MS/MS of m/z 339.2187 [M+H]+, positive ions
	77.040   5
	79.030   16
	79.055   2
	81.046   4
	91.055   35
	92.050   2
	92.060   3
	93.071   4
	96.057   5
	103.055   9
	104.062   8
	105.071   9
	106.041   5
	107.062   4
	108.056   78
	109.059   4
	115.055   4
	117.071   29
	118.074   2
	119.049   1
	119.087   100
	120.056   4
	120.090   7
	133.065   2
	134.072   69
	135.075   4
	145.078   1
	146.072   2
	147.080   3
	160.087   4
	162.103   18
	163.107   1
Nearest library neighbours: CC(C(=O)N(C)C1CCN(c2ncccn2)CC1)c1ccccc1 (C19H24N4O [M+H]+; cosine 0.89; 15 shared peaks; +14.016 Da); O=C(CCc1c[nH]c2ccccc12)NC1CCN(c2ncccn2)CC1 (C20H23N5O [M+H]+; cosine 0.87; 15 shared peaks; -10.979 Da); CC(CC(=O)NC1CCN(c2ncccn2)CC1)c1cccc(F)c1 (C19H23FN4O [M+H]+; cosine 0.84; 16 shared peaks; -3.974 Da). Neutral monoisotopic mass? 338.2107. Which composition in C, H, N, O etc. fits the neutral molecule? C20H26N4O. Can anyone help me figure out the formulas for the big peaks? 134.072 C7H8N3+, 119.087 C9H11+, 117.071 C9H9+, 108.056 C5H6N3+, 91.055 C7H7+. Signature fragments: 91.055 = benzyl/tropylium. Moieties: amide, benzene ring, piperidine, pyrimidine. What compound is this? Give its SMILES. Cc1ccccc1C(C)CC(=O)NC1CCN(c2ncccn2)CC1. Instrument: Bruker timsTOF Pro 2. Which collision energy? 60 eV. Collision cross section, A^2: 173.6.
